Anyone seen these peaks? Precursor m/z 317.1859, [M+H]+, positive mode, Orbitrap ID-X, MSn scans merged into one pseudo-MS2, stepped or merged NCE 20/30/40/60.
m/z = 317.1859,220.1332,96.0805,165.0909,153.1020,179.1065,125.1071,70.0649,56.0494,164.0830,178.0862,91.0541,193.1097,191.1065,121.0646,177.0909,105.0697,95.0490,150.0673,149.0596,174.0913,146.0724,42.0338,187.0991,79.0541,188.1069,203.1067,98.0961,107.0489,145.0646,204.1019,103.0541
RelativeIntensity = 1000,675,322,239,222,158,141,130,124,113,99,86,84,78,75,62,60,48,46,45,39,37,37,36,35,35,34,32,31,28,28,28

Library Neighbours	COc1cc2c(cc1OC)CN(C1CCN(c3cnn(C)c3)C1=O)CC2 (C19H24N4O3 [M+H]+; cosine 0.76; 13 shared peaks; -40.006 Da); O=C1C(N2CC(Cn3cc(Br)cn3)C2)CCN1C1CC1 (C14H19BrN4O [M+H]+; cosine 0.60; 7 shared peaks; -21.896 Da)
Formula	C18H24N2O3
Diagnostic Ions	91.0541 = benzyl/tropylium, 70.0649 = pyrrolinium (proline/pyrrolidine immonium)
Rdbe	8
Smiles	COc1cc2c(cc1OC)CN(C1CCN(C3CC3)C1=O)CC2
